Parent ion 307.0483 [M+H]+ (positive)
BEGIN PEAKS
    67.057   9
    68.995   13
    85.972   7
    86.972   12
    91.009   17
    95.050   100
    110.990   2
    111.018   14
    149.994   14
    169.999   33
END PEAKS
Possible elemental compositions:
C15H6F4N2O (-2.0 ppm), C8H12F2O10 (+3.8 ppm), C10H9F3N4O2S (+3.9 ppm), C6H16Cl2N6O2S (-7.3 ppm), C15H14O3S2 (+8.5 ppm); 79 CHNOPSFCl formulas within 10 ppm
From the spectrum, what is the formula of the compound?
C10H9F3N4O2S
Annotate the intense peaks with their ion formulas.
169.999 C3H3F3N3S+, 149.994 C3H2F2N3S+, 95.050 C6H7O+, 68.995 CF3+
What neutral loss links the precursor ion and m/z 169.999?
C7H7NO2
Number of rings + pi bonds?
7
Can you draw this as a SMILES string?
CC(NC(=O)Nc1nnc(C(F)(F)F)s1)c1ccco1
Compound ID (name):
1-[1-(furan-2-yl)ethyl]-3-[5-(trifluoromethyl)-1,3,4-thiadiazol-2-yl]urea
MS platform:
Bruker timsTOF Pro 2
Energy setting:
60 eV
Collision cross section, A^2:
236.3
